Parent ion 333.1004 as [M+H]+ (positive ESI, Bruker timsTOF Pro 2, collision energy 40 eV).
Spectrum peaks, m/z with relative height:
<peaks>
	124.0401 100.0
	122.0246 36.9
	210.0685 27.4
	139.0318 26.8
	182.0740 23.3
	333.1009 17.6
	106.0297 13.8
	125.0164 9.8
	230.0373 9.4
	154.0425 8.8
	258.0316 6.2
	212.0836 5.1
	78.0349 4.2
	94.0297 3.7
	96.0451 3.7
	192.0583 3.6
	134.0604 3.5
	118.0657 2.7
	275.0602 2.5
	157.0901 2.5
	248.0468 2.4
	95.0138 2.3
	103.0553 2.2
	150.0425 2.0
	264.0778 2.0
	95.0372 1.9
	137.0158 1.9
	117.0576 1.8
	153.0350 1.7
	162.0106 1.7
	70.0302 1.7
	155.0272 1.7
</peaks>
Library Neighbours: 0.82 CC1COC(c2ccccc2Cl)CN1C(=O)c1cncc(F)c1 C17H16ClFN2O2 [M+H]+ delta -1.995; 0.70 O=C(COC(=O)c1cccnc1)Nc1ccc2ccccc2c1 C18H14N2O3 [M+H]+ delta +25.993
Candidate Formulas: C9H19Cl2FN6O2 (+0.2 ppm), C17H17ClN2O3 (+1.1 ppm), C11H19ClF2N2O5 (-5.8 ppm), C20H13FN2O2 (-9.0 ppm), C14H21ClN2O3S (-9.1 ppm); 81 CHNOPSFCl formulas within 10 ppm
Formula: C17H17ClN2O3
Precursor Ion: C17H18ClN2O3+
Fragments: 210.0685 C11H13ClNO+, 182.0740 C10H13ClN+, 139.0318 C8H8Cl+, 124.0401 C6H6NO2+, 122.0246 C6H4NO2+
Diagnostic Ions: 125.0164 = chlorobenzyl
Smiles: C(=O)(c1ccc(O)nc1)N1CC(c2ccccc2Cl)OCC1C
